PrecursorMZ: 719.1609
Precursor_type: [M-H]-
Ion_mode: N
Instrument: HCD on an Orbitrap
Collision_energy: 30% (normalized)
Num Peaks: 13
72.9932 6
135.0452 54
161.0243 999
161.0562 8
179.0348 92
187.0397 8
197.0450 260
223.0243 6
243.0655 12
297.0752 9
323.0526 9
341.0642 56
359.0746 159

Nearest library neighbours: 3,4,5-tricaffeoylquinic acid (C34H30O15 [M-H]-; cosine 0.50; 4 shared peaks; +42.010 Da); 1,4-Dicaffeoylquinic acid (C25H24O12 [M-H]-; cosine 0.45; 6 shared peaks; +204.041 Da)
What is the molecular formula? C36H32O16
Fragment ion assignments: 197.0450 C9H9O5-, 179.0348 C9H7O4-, 161.0243 C9H5O3-, 135.0452 C8H7O2-
What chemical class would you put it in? Lignans, neolignans and related compounds / Cyclobutane lignans
Biosynthetic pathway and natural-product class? Shikimates and Phenylpropanoids; Lignans; Neolignans
What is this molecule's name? Sagerinic acid
Structural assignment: O=C(O)C(Cc1ccc(O)c(O)c1)OC(=O)C1C(C(=O)OC(Cc2ccc(O)c(O)c2)C(=O)O)C(c2ccc(O)c(O)c2)C1c1ccc(O)c(O)c1
Has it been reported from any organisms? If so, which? Salvia officinalis
